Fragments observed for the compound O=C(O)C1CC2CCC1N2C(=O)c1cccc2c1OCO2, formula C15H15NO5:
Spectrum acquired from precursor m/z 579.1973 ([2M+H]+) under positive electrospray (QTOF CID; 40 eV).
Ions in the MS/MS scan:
+++ (>30%) at m/z 149.0239 / 290.1035.
++ (5-30%) at m/z 272.0916.
+ (<5%) at m/z 124.0766.
